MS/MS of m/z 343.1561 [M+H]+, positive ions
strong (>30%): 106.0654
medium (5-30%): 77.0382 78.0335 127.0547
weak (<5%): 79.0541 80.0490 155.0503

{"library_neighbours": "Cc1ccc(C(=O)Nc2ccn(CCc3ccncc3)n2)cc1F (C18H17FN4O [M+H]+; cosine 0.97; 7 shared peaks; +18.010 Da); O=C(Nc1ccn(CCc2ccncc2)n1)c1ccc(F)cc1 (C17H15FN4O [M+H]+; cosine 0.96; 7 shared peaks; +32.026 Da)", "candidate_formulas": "C21H18N4O (+2.2 ppm), C13H19F5N4O (+2.7 ppm), C21H26S2 (+3.6 ppm), C17H24ClFN2O2 (-6.5 ppm), C13H25F2N2O4P (-9.3 ppm); 53 CHNOPSFCl formulas within 10 ppm", "formula": "C21H18N4O", "fragments": "155.0503 C11H7O+, 127.0547 C10H7+, 106.0654 C7H8N+, 78.0335 C5H4N+, 77.0382 C6H5+", "diagnostic_ions": "77.0382 = phenyl", "groups": "amide; benzene ring; pyridine; pyrazole", "smiles": "O=C(Nc1ccn(CCc2ccncc2)n1)c1cccc2ccccc12", "name": "N-{1-[2-(pyridin-4-yl)ethyl]-1H-pyrazol-3-yl}naphthalene-1-carboxamide", "instrument": "Bruker timsTOF Pro 2", "collision_energy": "60 eV", "ccs": "183.6"}
